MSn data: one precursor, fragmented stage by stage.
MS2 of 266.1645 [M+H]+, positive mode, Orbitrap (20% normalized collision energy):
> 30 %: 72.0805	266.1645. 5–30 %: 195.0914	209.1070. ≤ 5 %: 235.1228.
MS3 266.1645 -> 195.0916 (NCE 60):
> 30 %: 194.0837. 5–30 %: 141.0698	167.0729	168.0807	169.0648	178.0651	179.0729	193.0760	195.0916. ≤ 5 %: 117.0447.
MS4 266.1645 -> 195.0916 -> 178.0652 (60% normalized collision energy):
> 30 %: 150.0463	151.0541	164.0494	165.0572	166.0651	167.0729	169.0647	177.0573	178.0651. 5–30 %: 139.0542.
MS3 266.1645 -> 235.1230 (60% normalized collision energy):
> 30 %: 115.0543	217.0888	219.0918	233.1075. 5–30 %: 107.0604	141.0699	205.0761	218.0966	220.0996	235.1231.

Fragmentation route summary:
C17H20N3+ -(C4H9N)-> C13H11N2+ -(H3N)-> C13H8N+
C17H20N3+ -(CH5N)-> C16H15N2+
formula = C17H19N3
class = Piperazinoazepines
name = mirtazapine
smiles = CN1CCN2c3ncccc3Cc3ccccc3C2C1
